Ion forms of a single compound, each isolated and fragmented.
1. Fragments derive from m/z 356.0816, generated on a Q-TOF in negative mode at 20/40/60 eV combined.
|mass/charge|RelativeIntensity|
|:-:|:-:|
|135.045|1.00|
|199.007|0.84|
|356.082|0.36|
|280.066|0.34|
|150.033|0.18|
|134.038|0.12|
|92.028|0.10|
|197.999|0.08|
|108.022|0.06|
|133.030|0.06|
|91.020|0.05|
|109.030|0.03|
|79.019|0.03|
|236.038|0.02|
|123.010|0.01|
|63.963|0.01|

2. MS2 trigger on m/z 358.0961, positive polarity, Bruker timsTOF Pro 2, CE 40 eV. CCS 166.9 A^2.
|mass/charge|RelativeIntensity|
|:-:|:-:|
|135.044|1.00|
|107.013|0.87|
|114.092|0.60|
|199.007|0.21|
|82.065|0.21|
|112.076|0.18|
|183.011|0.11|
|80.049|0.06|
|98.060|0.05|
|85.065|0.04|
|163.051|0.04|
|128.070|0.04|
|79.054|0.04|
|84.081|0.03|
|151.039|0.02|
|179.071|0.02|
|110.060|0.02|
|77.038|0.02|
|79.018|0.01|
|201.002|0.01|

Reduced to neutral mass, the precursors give 357.0889 from 356.0816 as [M-H]-; 357.0888 from 358.0961 as [M+H]+.
1. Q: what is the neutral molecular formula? C15H19NO7S
2. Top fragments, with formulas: from the [M-H]- precursor, 280.066 C13H14NO4S-; 199.007 C8H7O4S-; 135.045 C8H7O2-; 134.038 C8H6O2-; 92.028 C6H4O-
3. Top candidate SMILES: COCC1(C(=O)O)CCCN1S(=O)(=O)c1cccc2c1OCCO2
